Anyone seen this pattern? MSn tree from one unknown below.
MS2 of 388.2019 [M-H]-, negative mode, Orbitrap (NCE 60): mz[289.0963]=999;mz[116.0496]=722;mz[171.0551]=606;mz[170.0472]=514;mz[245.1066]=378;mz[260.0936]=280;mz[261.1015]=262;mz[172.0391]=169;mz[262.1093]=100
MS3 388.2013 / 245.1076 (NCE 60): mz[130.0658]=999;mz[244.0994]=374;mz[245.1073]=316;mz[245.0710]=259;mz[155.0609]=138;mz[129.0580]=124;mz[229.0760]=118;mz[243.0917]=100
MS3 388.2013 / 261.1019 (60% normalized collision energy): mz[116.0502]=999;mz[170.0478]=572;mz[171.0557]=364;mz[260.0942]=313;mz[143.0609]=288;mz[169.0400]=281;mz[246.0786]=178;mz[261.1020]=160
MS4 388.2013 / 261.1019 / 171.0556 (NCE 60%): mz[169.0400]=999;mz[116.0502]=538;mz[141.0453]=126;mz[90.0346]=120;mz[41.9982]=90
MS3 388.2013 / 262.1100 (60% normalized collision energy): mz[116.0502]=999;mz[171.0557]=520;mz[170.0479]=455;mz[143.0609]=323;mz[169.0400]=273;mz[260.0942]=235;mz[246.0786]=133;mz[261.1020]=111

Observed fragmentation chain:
C24H26N3O2-, minus C7H13NO2 gives C17H13N2-
C24H26N3O2-, minus C7H13NO gives C17H13N2O-, minus C7H6 gives C10H7N2O-
C24H26N3O2-, minus C7H12NO gives C17H14N2O-
Assigned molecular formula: C24H27N3O2
Proper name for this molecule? 3-methyl-N-[5-methyl-2-(4-methylpiperidine-1-carbonyl)-1H-indol-3-yl]benzamide
Annotation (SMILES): c1cc(C)cc2c(NC(=O)c3cccc(C)c3)c(C(=O)N3CCC(C)CC3)[nH]c12
